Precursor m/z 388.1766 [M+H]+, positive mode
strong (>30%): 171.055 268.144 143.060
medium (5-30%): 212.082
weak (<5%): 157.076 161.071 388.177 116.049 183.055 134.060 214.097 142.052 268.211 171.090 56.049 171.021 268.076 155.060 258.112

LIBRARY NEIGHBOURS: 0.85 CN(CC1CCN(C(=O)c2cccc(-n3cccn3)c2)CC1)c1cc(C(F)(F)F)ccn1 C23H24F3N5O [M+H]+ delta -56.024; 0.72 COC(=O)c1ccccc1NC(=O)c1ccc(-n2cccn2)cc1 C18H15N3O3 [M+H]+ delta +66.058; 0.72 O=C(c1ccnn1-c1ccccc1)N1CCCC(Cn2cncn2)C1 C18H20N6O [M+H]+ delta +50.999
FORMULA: C22H21N5O2
FRAGMENTS: 268.144 C16H18N3O+, 171.055 C10H7N2O+, 143.060 C9H7N2+
RDBE: 15
SMILES: N#Cc1ccnc(OCC2CCCN(C(=O)c3cccc(-n4cccn4)c3)C2)c1
INSTRUMENT: Orbitrap ID-X
COLLISION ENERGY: NCE 15/20/30/60 merged
